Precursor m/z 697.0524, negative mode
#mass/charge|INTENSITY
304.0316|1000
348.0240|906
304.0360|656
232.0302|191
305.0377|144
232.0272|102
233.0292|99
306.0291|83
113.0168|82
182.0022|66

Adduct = [2M-H]-
Neutral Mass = 349.0288
Formula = C15H12ClN3O3S
Precursor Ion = C30H23Cl2N6O6S2-
Fragments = 304.0316 C14H11ClN3OS-; 182.0022 C8H5ClNO2-; 113.0168 C6H6Cl-
Smiles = Cc1cn2c(=O)c(C(=O)Nc3cc(Cl)cc(C)c3O)cnc2s1
Instrument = Bruker timsTOF Pro 2
Collision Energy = 20/40/60 eV combined
Ccs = 235.3
